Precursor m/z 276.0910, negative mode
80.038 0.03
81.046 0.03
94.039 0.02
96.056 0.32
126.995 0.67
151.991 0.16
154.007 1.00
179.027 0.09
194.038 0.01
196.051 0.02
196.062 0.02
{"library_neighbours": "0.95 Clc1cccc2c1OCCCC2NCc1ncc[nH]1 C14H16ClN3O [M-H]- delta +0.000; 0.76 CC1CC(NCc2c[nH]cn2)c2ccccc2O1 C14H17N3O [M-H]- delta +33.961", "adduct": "[M-H]-", "formula": "C14H16ClN3O", "precursor_ion": "C14H15ClN3O-", "fragments": "179.027 C10H8ClO-, 154.007 C7H5ClNO-, 151.991 C7H3ClNO-, 126.995 C6H4ClO-, 96.056 C4H6N3-", "rdbe": "8", "smiles": "c1cc(Cl)cc2c1C(NCc1ncc[nH]1)CCCO2", "instrument": "Bruker timsTOF Pro 2", "collision_energy": "40 eV", "ccs": "164.0"}
